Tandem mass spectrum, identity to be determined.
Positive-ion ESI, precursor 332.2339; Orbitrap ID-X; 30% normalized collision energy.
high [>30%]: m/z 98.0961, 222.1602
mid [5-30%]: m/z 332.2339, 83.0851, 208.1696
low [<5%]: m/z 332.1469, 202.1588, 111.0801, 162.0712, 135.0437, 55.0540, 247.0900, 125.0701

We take [M+H]+, so the intact neutral weighs 332.2339 - 1.0073 = 331.2266 Da.
Candidates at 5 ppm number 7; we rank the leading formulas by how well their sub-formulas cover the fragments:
C19H29N3O2 +2.0 ppm, 97%
C14H30ClN7 +4.5 ppm, 91%
C16H30FN3O3 -1.5 ppm, 66%
m/z 208.1696 cannot arise from C14H30ClN7, but from C19H29N3O2 it is readily C13H22NO+.
Most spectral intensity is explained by C19H29N3O2; it sits at +2.0 ppm with RDBE 7.
Which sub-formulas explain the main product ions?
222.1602 C12H20N3O+, loss of C7H10O
208.1696 C13H22NO+, loss of C6H8N2O
98.0961 C6H12N+, loss of C13H18N2O2
83.0851 C6H11+, loss of C13H19N3O2
Substructure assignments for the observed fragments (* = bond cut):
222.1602 *N1CCC(Cn2cnc(C)c(C)c2=O)CC1
208.1696 *CC1CCN(C(=O)CC2CCCC2)CC1
98.0961 *CC1CCN(*)CC1
83.0851 *CC1CCCC1
With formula C19H29N3O2, the structure that explains the spectrum is Cc1ncn(CC2CCN(C(=O)CC3CCCC3)CC2)c(=O)c1C.
